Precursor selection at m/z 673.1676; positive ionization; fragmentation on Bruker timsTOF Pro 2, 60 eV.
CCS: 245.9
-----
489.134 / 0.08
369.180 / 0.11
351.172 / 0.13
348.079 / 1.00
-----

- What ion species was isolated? [2M+Na]+
- MolecularFormula: C12H10F3N7O
- Best-matching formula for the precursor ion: C24H20F6N14NaO2+
- Major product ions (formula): 348.079 C12H10F3N7NaO+
- IHD? 10
- Tentative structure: Cn1ncc(CNC(=O)c2cc3nccc(C(F)(F)F)n3n2)n1
